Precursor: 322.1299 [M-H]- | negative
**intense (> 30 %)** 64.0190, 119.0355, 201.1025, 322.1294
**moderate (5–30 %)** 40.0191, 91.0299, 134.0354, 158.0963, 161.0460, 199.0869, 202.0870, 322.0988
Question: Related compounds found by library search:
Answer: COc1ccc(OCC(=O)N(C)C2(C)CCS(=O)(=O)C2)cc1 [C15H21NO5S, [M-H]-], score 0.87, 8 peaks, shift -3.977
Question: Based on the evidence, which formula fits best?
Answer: C17H17N5O2
Question: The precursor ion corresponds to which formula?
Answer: C17H16N5O2-
Question: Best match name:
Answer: N-[(3,4-DIMETHYLPHENYL)METHYL]-2-[5-(PYRAZIN-2-YL)-1,3,4-OXADIAZOL-2-YL]ACETAMIDE
Question: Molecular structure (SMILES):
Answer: Cc1ccc(CNC(=O)Cc2nnc(-c3cnccn3)o2)cc1C
Question: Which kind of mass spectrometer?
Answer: Orbitrap ID-X, MSn scans merged into one pseudo-MS2
Question: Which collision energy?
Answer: merged NCE 20/30/40/60
